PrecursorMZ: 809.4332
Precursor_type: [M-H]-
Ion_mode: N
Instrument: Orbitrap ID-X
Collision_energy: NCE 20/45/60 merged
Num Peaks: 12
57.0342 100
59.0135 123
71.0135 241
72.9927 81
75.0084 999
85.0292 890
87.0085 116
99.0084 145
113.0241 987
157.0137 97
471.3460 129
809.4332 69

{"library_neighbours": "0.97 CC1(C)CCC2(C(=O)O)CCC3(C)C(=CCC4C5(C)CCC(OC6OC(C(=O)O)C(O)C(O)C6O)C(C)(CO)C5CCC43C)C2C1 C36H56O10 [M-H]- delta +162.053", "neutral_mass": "810.4402", "formula": "C42H66O15", "name": "Ilexoside xlviii", "smiles": "C12CC(C)(C)CCC1(C(=O)OC1OC(CO)C(O)C(O)C1O)CCC1(C)C2=CCC2C3(C)CCC(OC4OC(C(=O)O)C(O)C(O)C4O)C(C)(CO)C3CCC21C", "reported_from": "Chenopodium quinoa, Ilex rotunda, Ilex pernyi, Ilex kaushue"}
